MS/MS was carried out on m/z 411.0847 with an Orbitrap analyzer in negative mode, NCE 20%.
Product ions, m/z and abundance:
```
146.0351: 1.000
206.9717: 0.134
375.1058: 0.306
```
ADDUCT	[M+Cl]-
PRECURSOR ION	C18H15ClF3N4O2-
FRAGMENTS	375.1058 C18H14F3N4O2-
NEUTRAL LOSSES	ClH (hydrogen chloride) to 375.1058
FORMULA	C18H15F3N4O2
RDBE	12
SMILES	O=C(CCCn1nnc2ccccc2c1=O)Nc1ccc(C(F)(F)F)cc1
